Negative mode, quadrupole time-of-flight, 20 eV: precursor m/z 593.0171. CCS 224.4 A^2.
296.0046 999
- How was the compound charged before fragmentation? [2M-H]-
- Which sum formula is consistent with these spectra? C12H11NO4S2
- Assign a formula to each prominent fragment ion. 296.0046 C12H10NO4S2-
